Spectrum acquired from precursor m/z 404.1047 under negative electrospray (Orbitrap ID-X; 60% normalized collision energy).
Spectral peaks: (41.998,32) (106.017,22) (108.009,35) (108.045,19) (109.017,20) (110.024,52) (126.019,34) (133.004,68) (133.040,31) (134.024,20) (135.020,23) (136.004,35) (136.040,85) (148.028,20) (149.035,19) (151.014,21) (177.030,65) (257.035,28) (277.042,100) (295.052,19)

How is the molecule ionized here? [M-H]-
Provide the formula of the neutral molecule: C19H17F2N3O5
Report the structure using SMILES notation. CC1COC2Cn3cc(C(=O)NCc4ccc(F)cc4F)c(=O)c(O)c3C(=O)N12
Compound: Cabotegravir
